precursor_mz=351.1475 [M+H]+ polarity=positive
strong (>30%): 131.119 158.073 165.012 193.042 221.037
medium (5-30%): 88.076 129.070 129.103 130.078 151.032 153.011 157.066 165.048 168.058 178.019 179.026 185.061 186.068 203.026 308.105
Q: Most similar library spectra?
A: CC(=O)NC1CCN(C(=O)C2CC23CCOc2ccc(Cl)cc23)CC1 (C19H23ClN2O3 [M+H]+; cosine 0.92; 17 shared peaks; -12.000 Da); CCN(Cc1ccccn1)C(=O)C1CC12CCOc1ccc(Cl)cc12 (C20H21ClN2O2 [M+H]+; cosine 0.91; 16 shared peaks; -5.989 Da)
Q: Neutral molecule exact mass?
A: 350.1397
Q: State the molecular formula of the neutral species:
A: C18H23ClN2O3
Q: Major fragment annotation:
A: 221.037 C12H10ClO2+; 193.042 C11H10ClO+; 185.061 C12H9O2+; 165.012 C9H6ClO+; 131.119 C6H15N2O+
Q: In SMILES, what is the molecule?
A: O=C(C1CC12CCOc1ccc(Cl)cc12)N1CCN(CCO)CC1
Q: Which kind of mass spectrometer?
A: Bruker timsTOF Pro 2
Q: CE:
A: 40 eV
Q: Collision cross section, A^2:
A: 189.2
